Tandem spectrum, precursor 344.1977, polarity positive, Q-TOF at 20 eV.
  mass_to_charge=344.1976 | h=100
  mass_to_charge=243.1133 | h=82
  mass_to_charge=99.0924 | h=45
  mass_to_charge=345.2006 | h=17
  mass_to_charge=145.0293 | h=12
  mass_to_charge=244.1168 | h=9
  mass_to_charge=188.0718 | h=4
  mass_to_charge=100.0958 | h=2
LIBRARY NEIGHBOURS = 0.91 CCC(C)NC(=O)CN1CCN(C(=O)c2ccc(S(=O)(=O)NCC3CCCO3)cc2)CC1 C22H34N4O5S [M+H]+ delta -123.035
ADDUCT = [M+H]+
FORMULA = C19H25N3O3
PRECURSOR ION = C19H26N3O3+
GROUPS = amide, tertiary amine, benzene ring, piperazine, furan
SMILES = CCC(C)NC(=O)CN1CCN(C(=O)c2coc3ccccc23)CC1
